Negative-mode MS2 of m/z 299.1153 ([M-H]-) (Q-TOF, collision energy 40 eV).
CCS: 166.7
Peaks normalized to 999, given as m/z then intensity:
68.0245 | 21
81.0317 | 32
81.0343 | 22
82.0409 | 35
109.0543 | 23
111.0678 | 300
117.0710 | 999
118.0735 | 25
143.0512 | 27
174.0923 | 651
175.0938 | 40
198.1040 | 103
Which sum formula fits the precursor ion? C15H15N4O3-
Product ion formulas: 174.0923 C11H12NO-; 117.0710 C9H9-; 111.0678 C4H7N4-
Which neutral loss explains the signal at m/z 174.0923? C4H3N3O2
Q: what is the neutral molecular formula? C15H16N4O3
Give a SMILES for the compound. O=C(N(C)Cc1nnc[nH]1)C1(C)Cc2ccccc2C(=O)O1
